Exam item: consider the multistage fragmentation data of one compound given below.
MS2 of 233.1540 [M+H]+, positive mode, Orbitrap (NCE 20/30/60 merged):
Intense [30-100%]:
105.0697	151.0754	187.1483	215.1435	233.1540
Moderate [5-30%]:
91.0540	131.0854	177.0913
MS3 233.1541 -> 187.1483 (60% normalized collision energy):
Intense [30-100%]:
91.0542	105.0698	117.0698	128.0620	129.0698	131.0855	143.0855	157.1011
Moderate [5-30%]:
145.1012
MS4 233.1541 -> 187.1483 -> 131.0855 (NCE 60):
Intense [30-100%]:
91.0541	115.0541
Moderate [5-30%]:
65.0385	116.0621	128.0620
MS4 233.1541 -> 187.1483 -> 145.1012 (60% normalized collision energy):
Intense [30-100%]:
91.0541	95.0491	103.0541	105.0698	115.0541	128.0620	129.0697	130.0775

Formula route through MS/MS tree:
C15H21O2+ -(CH2O2)-> C14H19+ -(C4H8)-> C10H11+
C15H21O2+ -(CH2O2)-> C14H19+ -(C3H6)-> C11H13+
1. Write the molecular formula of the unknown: C15H20O2
2. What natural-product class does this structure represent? Terpenoids > Sesquiterpenoids > Eudesmane sesquiterpenoids
3. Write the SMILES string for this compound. CC1=C2CC3C(=C)CCCC3(C)CC2OC1=O
4. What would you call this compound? Atractylenolide II
